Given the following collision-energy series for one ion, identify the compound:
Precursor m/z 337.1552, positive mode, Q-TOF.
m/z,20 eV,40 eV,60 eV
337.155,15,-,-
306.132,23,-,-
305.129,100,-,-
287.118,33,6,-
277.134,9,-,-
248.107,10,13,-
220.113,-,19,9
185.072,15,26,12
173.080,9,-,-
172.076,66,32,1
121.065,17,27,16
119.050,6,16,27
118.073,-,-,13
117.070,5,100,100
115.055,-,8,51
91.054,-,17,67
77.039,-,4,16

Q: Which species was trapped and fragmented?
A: [M+H]+
Q: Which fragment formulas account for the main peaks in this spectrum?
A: 305.129 C19H17N2O2+, 287.118 C19H15N2O+, 185.072 C11H9N2O+, 172.076 C11H10NO+, 121.065 C8H9O+, 119.050 C8H7O+, 91.054 C7H7+, 77.039 C6H5+
Q: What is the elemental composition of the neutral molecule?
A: C20H20N2O3
Q: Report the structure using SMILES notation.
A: COC(C(=O)NCc1ncc(-c2ccc(C)cc2)o1)c1ccccc1
